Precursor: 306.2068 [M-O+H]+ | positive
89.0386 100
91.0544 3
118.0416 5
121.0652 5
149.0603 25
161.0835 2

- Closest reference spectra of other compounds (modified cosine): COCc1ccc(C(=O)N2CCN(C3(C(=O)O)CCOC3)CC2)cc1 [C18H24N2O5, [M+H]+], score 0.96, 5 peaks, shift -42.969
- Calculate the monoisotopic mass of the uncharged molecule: 321.1940
- From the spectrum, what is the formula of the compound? C18H27NO4
- Formula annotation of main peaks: 149.0603 C9H9O2+, 121.0652 C8H9O+, 89.0386 C7H5+
- SMILES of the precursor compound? COc1ccc(CN(C(=O)C2CCOC2)C(C)(C)C)c(OC)c1
- Name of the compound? N-tert-butyl-N-[(2,4-dimethoxyphenyl)methyl]oxolane-3-carboxamide
- Instrument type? Bruker timsTOF Pro 2
- Energy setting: 60 eV
- CCS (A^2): 180.7
